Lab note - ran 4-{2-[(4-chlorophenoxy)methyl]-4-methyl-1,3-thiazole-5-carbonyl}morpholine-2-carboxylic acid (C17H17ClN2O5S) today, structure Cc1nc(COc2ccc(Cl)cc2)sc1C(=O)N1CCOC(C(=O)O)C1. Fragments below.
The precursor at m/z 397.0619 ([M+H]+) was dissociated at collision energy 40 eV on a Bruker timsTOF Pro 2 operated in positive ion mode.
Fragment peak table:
strong (>30%): 112.022 [C5H6NS+] 140.017 [C6H6NOS+] 270.068
medium (5-30%): 130.050 [C5H8NO3+] 139.009 241.065 [C10H13N2O3S+] 266.005 [C12H9ClNO2S+] 269.060
CCS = 194.8
